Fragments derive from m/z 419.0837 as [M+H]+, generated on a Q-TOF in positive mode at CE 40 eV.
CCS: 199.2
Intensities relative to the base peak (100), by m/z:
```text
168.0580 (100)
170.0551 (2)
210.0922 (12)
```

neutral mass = 418.0754
formula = C20H19ClN2O4S
rdbe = 12
groups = aniline nitrogen; sulfonamide; benzene ring; piperazine; aryl chloride
name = 6-{[4-(3-chloro-4-methylphenyl)piperazin-1-yl]sulfonyl}-2H-chromen-2-one
smiles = Cc1ccc(N2CCN(S(=O)(=O)c3ccc4oc(=O)ccc4c3)CC2)cc1Cl
